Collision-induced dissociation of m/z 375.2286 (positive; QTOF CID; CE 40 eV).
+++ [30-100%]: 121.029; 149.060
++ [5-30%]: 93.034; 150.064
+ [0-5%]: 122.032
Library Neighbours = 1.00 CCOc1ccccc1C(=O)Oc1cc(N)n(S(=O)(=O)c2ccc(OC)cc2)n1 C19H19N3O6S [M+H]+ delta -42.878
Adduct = [M+H]+
Neutral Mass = 374.2206
Candidate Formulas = C22H26N6 (-1.5 ppm), C21H30N2O4 (+2.0 ppm), C19H35O5P (-2.4 ppm), C11H28F2N8O4 (+3.1 ppm), C17H26N8O2 (+9.2 ppm); 42 CHNOPSFCl formulas within 10 ppm
Formula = C21H30N2O4
Groups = amide; alcohol; benzene ring; piperidine
Smiles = CCOc1ccc(C(=O)N2CCC(NC(=O)CC3(O)CCCC3)CC2)cc1
